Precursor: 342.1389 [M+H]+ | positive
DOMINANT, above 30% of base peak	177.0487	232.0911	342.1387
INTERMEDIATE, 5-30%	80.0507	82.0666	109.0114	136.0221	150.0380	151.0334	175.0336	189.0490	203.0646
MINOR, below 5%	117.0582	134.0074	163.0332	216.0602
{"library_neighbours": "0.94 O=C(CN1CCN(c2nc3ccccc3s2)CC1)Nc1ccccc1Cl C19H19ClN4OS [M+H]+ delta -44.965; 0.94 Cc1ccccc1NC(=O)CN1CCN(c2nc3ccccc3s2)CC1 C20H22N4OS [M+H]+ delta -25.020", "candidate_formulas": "C17H19N5OS (+1.7 ppm), C15H26Cl2FNO2 (-2.5 ppm), C13H27NO5S2 (-4.2 ppm), C9H15F4N9O (-5.7 ppm), C17H24FNOS2 (+9.6 ppm); 53 CHNOPSFCl formulas within 10 ppm", "formula": "C17H19N5OS", "smiles": "c1ccc2sc(N3CCN(Cc4noc(C5CC5)n4)CC3)nc2c1", "instrument": "Bruker timsTOF Pro 2", "collision_energy": "20/40/60 eV combined", "ccs": "187.2"}
